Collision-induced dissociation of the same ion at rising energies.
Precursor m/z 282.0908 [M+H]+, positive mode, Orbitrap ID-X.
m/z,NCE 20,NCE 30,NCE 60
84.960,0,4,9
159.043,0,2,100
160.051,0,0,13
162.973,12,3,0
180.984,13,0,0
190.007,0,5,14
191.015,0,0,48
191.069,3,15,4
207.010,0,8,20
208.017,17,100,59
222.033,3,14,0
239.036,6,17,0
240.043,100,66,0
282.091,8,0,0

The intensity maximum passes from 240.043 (C9H10N3O3S+) at low energy to 159.043 (C8H5N3O+) at high energy.
- Fragmentation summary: 240.043 C9H10N3O3S+, 239.036 C9H9N3O3S+, 222.033 C9H8N3O2S+, 208.017 C8H6N3O2S+, 207.010 C8H5N3O2S+, 191.069 C9H9N3O2+, 191.015 C8H5N3OS+, 190.007 C8H4N3OS+
- What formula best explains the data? C12H15N3O3S
- Which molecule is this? Ricobendazole
- Top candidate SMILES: COC(=O)Nc1nc2ccc([S+]([O-])CCC)cc2[nH]1
